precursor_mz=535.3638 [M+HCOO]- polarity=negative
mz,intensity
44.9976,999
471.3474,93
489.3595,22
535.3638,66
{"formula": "C30H50O5", "fragments": "471.3474 C30H47O4-", "class": "Lipids and lipid-like molecules / Prenol lipids", "smiles": "CC(CC(O)C(O)C(C)(C)O)C1=C2CC(O)C3C4(C)CCC(=O)C(C)(C)C4CCC3(C)C2(C)CC1", "name": "Alisol A", "reported_from": "Alisma plantago-aquatica", "instrument": "Orbitrap ID-X", "collision_energy": "NCE 30%"}
